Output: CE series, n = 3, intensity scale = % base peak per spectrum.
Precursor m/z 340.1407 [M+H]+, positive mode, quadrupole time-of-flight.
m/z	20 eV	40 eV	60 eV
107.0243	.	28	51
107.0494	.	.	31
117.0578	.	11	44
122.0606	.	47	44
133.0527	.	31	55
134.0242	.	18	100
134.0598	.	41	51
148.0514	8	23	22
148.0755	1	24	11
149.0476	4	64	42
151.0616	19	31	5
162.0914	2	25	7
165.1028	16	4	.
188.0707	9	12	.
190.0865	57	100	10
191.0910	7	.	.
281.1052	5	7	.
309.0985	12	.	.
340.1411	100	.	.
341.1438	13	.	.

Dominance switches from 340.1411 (C17H18N5O3+) to 134.0242 (C7H4NO2+) across the collision energy range.
- What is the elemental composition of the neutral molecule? C17H17N5O3
- Elucidated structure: n1cnc2onc(C)c2c1NC1CC(=O)N(c2ccc(OC)cc2)C1
